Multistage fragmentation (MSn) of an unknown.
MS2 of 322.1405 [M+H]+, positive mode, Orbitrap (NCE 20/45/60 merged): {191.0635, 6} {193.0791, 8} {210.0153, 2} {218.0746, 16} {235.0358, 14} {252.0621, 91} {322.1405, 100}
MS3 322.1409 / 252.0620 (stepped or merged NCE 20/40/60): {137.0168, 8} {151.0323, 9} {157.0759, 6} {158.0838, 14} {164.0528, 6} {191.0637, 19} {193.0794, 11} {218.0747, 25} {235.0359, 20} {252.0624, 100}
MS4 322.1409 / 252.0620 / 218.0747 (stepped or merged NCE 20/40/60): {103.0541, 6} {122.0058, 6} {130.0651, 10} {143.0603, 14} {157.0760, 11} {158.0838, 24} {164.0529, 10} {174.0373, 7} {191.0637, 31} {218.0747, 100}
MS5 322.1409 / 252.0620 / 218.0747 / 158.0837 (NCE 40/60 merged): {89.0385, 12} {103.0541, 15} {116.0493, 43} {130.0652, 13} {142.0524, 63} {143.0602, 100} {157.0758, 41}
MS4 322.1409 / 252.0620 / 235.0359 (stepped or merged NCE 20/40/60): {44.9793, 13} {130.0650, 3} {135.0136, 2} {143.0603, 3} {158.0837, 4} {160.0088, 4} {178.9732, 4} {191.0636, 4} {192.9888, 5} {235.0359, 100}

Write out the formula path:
C16H24N3S2+, minus C5H10 gives C11H14N3S2+, minus H2S gives C11H12N3S+
C16H24N3S2+, minus C5H10 gives C11H14N3S2+, minus H3N gives C11H11N2S2+
What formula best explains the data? C16H23N3S2. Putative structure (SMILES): CC(C)CCSc1nc(N)c2c3c(sc2n1)CC(C)CC3. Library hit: 2-(isopentylsulfanyl)-7-methyl-5,6,7,8-tetrahydro[1]benzothieno[2,3-d]pyrimidin-4-ylamine.
